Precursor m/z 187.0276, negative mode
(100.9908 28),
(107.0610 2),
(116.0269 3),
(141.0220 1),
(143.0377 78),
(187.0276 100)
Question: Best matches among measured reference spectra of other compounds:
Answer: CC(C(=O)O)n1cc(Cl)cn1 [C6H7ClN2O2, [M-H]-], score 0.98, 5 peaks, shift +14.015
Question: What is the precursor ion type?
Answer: [M-H]-
Question: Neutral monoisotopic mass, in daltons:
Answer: 188.0353
Question: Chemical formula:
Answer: C7H9ClN2O2
Question: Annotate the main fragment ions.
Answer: 143.0377 C6H8ClN2-; 100.9908 C3H2ClN2-
Question: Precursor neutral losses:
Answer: CO2 (carbon dioxide) to 143.0377
Question: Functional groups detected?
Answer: carboxylic acid; pyrazole; aryl chloride
Question: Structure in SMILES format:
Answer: CCC(C(=O)O)n1cc(Cl)cn1
Question: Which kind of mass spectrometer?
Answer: Orbitrap ID-X
Question: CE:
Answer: NCE 20
